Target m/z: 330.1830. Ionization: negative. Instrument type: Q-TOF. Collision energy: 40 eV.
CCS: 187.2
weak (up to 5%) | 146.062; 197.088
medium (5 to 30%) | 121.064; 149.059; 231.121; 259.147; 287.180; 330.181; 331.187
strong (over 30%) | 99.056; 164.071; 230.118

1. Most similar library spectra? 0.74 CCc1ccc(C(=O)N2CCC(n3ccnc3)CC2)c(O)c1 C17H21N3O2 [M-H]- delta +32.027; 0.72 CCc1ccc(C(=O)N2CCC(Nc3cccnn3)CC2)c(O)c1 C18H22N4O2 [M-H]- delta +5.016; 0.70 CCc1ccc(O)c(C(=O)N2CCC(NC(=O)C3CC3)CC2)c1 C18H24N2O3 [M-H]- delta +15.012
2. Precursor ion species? [M-H]-
3. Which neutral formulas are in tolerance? C18H25N3O3 (+2.1 ppm), C17H30ClNO3 (-3.5 ppm), C18H25F4N (-6.1 ppm); 23 CHNOPSFCl formulas within 10 ppm
4. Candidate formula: C18H25N3O3
5. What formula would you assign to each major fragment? 230.118 C14H16NO2-; 164.071 C9H10NO2-; 99.056 C4H7N2O-
6. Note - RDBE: 8
7. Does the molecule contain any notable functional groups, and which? amide, phenol, urea, benzene ring, piperidine
8. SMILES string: CCc1ccc(O)c(C(=O)N2CCC(N3CCCNC3=O)CC2)c1
9. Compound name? 1-[1-(5-ethyl-2-hydroxybenzoyl)piperidin-4-yl]-1,3-diazinan-2-one
